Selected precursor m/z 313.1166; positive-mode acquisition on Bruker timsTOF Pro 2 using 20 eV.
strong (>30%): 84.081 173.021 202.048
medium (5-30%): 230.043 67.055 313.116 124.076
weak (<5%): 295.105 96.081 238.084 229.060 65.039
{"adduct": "[M+H]+", "formula": "C15H15F3N2O2", "smiles": "O=C(NCC(=O)N1CC2(CC2)C1)c1ccccc1C(F)(F)F"}
